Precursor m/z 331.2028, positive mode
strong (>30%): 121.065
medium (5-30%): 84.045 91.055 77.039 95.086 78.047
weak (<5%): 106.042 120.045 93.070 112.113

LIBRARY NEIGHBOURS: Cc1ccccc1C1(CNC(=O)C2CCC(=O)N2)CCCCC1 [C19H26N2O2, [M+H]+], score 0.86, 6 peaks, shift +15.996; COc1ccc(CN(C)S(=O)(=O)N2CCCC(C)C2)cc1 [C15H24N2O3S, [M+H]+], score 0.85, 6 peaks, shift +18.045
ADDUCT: [M+H]+
NEUTRAL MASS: 330.1943
FORMULA: C19H26N2O3
FRAGMENTS: 121.065 C8H9O+; 91.055 C7H7+; 84.045 C4H6NO+
GROUPS: amide; lactam; methoxy; benzene ring
SMILES: COc1ccc(C2(CNC(=O)C3CCC(=O)N3)CCCCC2)cc1
INSTRUMENT: Bruker timsTOF Pro 2
COLLISION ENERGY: 60 eV
CCS: 172.2
